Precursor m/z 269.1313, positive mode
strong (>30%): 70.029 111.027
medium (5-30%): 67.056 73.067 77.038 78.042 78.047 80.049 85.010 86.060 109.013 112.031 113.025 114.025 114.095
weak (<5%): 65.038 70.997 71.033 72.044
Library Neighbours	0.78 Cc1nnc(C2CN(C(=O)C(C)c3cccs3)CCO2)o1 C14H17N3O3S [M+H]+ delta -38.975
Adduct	[M+H]+
Neutral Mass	268.1245
Formula	C13H20N2O2S
Smiles	N1(C(=O)NCc2sccc2C)CCOC(C)C1C
Instrument	Bruker timsTOF Pro 2
Collision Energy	60 eV
Ccs	160.9
